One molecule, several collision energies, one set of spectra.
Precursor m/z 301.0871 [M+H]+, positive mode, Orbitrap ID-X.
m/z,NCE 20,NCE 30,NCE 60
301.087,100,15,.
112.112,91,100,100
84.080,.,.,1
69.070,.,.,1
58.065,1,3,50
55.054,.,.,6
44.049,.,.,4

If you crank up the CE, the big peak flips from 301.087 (C14H19Cl2N2O+) to 112.112 (C7H14N+).
Question: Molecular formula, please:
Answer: C14H18Cl2N2O
Question: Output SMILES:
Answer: O=C(CN1CCCCCC1)Nc1cc(Cl)cc(Cl)c1
